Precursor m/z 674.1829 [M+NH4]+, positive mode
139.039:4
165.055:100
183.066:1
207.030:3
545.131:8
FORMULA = C30H28N2O15
PRECURSOR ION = C30H32N3O15+
RDBE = 18
CLASS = Nucleosides, nucleotides, and analogues > Pyrimidine nucleosides
GROUPS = carboxylic acid; ester; phenol; methoxy; benzene ring; pyrimidine
SMILES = C=C(Oc1cc(C(=O)OCC2OC(n3ccc(=O)[nH]c3=O)C(OC(C)=O)C2OC(=O)c2c(C)cc(O)cc2OC)ccc1O)C(=O)O
INSTRUMENT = Orbitrap ID-X
COLLISION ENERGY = NCE 20%
